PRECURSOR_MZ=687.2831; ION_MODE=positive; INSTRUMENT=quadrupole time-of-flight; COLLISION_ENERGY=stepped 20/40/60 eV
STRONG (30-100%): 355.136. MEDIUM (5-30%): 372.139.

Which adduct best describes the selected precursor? [2M+Na]+. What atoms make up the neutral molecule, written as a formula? C14H19F3N4O2. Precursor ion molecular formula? C28H38F6N8NaO4+.
